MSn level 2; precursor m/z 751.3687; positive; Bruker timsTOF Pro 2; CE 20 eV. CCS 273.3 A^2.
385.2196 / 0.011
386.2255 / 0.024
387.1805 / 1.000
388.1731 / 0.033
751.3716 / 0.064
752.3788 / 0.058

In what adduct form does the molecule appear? [2M+Na]+. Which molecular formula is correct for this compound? C21H24N4O2.
